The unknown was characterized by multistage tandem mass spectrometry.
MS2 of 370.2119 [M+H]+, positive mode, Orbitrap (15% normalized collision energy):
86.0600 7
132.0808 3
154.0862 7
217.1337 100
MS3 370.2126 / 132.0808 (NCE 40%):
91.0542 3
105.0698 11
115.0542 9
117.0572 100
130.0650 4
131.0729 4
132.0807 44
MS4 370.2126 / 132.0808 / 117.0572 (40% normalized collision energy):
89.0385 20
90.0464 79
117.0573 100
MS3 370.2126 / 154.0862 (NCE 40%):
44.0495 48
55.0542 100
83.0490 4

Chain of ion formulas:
C21H28N3O3+, minus C12H18N2O3 gives C9H10N+, minus CH3 gives C8H7N+
C21H28N3O3+, minus C13H16N2O gives C8H12NO2+
formula: C21H27N3O3
smiles: CC(NC(=O)C1CCC1)C(=O)N1CCOCC1Cc1c[nH]c2ccccc12
